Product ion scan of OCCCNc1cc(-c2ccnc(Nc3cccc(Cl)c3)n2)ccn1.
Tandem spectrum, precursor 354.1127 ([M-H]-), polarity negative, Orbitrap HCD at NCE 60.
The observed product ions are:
151.007 100
254.048 44
258.077 22 C15H8N5-
267.044 52
269.059 47
281.048 51
294.054 63 C15H9ClN5-
295.061 47
296.070 90 C15H11ClN5-
308.070 63 C16H11ClN5-
